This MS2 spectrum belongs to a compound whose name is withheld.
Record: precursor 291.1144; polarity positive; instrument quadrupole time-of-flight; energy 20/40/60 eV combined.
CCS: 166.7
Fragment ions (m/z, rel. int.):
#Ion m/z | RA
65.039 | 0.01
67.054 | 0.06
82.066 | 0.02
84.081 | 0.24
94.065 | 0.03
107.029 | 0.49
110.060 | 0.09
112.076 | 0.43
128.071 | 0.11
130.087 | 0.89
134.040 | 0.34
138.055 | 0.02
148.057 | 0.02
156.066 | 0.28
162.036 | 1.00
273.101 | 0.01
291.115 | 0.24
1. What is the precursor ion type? [M+H]+
2. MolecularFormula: C15H15FN2O3
3. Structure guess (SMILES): O=C(O)C1CCN(C(=O)c2cc3cc(F)ccc3[nH]2)CC1
4. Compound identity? 1-(5-fluoro-1H-indole-2-carbonyl)piperidine-4-carboxylic acid
